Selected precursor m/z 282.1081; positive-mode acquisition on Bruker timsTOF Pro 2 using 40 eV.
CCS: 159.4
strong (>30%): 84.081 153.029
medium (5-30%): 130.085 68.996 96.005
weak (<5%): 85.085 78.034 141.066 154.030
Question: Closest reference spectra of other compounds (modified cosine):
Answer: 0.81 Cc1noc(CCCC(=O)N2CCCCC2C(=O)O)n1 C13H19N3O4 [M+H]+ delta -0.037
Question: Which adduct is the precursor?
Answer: [M+H]+
Question: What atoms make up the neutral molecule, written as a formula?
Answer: C12H15N3O5
Question: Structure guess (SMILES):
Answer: n1(C)c(=O)[nH]cc(C(=O)N(C2CC2)C(C)C(=O)O)c1=O
